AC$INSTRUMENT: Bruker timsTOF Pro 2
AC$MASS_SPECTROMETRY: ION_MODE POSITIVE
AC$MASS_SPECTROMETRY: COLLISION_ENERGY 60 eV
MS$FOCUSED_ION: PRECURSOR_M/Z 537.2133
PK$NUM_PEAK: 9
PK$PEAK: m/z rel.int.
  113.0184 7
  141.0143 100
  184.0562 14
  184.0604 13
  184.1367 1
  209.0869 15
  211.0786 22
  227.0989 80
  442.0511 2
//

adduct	[2M+H]+
formula	C13H14F2N2O2
precursor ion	C26H29F4N4O4+
fragments	227.0989 C11H13F2N2O+; 209.0869 C11H11F2N2+; 141.0143 C7H3F2O+; 113.0184 C6H3F2+
name	1-[4-(2,4-difluorobenzoyl)piperazin-1-yl]ethan-1-one
smiles	CC(=O)N1CCN(C(=O)c2ccc(F)cc2F)CC1
